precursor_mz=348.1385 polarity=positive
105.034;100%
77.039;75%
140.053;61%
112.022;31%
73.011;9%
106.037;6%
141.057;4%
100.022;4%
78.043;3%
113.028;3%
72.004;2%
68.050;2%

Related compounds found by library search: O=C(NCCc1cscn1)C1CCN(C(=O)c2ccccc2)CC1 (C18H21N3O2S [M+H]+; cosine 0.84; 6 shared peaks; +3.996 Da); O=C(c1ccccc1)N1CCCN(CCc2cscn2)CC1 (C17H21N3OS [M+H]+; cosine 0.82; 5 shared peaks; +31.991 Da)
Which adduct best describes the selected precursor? [M+H]+
Theoretical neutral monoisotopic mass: 347.1304
Formula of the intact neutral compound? C17H21N3O3S
Elemental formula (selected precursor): C17H22N3O3S+
Signature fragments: 105.034 = benzoyl; 77.039 = phenyl
Tentative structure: CCC(NC(=O)C(CO)NC(=O)c1ccccc1)c1nc(C)cs1
Instrument: Bruker timsTOF Pro 2
Which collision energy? 60 eV
CCS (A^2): 181.0
